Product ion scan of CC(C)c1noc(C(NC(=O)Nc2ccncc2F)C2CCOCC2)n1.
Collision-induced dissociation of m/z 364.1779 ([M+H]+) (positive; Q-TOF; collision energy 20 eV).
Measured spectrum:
139.0308;999 | 226.1561;247 | 114.0919;220 | 364.1782;96 | 113.0523;85 | 97.0655;24
